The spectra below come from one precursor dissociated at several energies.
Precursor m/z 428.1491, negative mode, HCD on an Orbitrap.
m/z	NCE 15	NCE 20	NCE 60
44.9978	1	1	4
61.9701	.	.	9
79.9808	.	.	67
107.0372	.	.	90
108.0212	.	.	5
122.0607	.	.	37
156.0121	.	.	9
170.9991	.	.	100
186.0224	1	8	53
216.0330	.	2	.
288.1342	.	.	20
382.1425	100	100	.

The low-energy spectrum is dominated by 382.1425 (C17H24N3O5S-), the high-energy spectrum by 170.9991 (C6H5NO3S-).
ADDUCT: [M+HCOO]-
FORMULA: C17H25N3O5S
SMILES: C=CCN1CCCC1CNC(=O)c1cc(S(N)(=O)=O)cc(OC)c1OC
NAME: Veralipride
